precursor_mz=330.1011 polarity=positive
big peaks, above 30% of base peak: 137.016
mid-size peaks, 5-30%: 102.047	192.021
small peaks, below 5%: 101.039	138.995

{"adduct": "[M+H]+", "formula": "C17H16ClN3O2", "smiles": "c1nc(Cn2ncc3c2CC(O)CC3)oc1-c1cccc(Cl)c1", "name": "1-{[5-(3-chlorophenyl)-1,3-oxazol-2-yl]methyl}-4,5,6,7-tetrahydro-1H-indazol-6-ol", "instrument": "Bruker timsTOF Pro 2", "collision_energy": "40 eV", "ccs": "183.5"}
